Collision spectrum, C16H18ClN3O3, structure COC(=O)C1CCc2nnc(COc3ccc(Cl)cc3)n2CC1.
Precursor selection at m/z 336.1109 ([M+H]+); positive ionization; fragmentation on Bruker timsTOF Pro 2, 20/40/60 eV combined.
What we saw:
+++ [over 30%]:
122.0719 123.0795 150.1032 209.1164 336.1116
++ [5 to 30%]:
82.0528 136.0875 208.1087
+ [up to 5%]:
97.0637 148.0878
Collision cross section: 180.8
